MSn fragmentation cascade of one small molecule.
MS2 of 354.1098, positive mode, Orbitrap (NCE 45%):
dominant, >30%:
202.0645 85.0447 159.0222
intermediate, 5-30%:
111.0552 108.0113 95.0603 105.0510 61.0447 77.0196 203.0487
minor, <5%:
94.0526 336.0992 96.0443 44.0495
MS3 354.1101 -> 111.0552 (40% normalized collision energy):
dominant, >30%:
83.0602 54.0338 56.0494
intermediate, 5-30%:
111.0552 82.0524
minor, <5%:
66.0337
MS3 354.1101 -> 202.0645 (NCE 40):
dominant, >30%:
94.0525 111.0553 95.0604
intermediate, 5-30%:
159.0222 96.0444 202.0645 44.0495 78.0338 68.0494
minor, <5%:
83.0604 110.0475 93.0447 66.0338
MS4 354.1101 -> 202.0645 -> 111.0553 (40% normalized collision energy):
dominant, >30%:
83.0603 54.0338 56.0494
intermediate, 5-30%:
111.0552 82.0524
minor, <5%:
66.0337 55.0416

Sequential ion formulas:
C13H19F3N3O3S+ -(C6H7F3O)-> C7H12N3O2S+
{"adduct": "[M+H]+", "formula": "C13H18F3N3O3S", "smiles": "CCC(CC(F)(F)F)C(=O)Nc1ccc(S(=O)(=O)N(C)C)cn1"}
